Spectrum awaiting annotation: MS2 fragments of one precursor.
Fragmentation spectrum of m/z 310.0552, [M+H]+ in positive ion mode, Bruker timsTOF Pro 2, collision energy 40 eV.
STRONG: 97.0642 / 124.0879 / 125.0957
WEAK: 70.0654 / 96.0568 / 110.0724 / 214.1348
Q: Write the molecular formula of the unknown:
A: C13H16BrN3O
Q: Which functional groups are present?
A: benzene ring, aryl bromide
Q: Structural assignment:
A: c1(COc2ccc(Br)cc2C)nnc(C)n1CC
